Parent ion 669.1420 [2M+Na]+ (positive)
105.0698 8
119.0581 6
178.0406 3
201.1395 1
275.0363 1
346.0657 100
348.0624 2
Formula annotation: C14H17N3O2S2
Write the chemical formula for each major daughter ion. 346.0657 C14H17N3NaO2S2+, 178.0406 C6H9N3NaS+, 105.0698 C8H9+
Give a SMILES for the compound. Cc1ccc(CS(=O)(=O)c2nnc(N3CCCC3)s2)cc1
Which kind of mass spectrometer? Bruker timsTOF Pro 2
Collision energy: 20/40/60 eV combined
Collision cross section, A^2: 245.2
